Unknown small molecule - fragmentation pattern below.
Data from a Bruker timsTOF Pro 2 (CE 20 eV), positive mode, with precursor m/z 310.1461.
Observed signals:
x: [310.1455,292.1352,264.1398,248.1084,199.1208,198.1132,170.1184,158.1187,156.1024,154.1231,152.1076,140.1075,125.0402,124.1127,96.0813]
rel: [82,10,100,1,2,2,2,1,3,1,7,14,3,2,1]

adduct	[M+H]+
formula	C16H20FNO4
smiles	C1CC(CC(=O)O)CCCN1C(=O)COc1cccc(F)c1
